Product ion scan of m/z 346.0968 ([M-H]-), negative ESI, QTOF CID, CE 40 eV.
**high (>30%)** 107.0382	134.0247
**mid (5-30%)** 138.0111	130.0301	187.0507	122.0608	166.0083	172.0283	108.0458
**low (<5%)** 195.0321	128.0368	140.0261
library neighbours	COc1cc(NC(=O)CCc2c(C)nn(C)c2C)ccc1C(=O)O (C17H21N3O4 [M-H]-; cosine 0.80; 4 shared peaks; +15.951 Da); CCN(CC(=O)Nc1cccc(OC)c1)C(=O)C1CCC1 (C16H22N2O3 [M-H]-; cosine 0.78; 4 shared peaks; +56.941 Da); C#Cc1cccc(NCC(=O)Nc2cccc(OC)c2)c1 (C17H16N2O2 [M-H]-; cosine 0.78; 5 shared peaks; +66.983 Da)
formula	C17H18ClN3O3
smiles	CNC(=O)c1ccc(Cl)c(NCC(=O)Nc2ccccc2OC)c1
